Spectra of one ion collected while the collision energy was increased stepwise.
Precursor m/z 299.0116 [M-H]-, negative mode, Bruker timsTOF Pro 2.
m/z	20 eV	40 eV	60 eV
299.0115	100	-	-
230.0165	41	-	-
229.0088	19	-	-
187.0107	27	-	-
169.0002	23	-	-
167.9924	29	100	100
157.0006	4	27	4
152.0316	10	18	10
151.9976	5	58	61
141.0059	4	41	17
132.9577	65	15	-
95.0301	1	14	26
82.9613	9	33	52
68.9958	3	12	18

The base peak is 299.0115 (C9H7F4N2O3S-) when the collision energy is low and 167.9924 (C7H3FNOS-) when it is high.
Formula	C9H8F4N2O3S
Smiles	NC(=O)CNc1ccc(F)cc1S(=O)(=O)C(F)(F)F
